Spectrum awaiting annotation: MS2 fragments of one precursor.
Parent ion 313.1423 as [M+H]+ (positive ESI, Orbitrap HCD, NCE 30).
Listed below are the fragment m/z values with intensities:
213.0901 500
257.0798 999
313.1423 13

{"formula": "C14H21ClN4O2", "smiles": "CC(C)(C)OC(=O)N1CCN(c2cc(Cl)nc(C)n2)CC1"}
